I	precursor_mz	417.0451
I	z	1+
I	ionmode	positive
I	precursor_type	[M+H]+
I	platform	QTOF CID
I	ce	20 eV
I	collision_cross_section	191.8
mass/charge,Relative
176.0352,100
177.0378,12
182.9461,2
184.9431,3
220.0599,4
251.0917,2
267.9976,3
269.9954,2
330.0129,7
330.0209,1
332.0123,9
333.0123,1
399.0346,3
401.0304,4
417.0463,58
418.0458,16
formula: C19H17BrN2O4
rdbe: 12
name: 6-[2-(4-bromophenyl)morpholine-4-carbonyl]-3,4-dihydro-2H-1,4-benzoxazin-3-one
smiles: c1cc(Br)ccc1C1CN(C(=O)c2ccc3c(c2)NC(=O)CO3)CCO1
